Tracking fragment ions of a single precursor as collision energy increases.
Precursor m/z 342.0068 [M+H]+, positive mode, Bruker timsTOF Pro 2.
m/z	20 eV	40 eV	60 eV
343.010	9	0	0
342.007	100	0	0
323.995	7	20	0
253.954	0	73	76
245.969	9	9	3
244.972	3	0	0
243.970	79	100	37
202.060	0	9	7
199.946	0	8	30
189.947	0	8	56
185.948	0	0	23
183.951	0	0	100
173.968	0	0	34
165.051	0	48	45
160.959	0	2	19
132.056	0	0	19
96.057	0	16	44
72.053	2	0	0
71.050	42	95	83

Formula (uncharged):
C10H11BrF3N3O2
Which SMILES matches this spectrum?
O=C(Nc1nn(CC(F)(F)F)cc1Br)C1CCCO1
What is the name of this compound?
(2R)-N-[4-bromo-1-(2,2,2-trifluoroethyl)-1H-pyrazol-3-yl]oxolane-2-carboxamide
